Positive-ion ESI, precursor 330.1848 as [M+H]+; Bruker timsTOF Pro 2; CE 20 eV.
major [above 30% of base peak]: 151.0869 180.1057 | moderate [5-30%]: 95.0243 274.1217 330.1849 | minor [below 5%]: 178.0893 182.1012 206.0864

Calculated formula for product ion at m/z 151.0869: C8H11N2O+. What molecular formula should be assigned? C15H27N3O3S. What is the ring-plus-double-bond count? 4. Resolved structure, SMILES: CCN(C(=O)c1cnn(C(C)(C)C)c1)C(C)CS(=O)(=O)CC.
